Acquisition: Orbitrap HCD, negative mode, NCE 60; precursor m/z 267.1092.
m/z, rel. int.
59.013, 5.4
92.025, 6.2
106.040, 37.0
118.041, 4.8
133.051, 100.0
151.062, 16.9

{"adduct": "[M-H]-", "formula": "C11H16N4O4", "fragments": "151.062 C6H7N4O-; 106.040 C5H4N3-; 92.025 C4H2N3-", "name": "pentostatin", "smiles": "OCC1OC(n2cnc3c2NC=NCC3O)CC1O", "reported_from": "Streptomyces antibioticus, Aspergillus nidulans"}
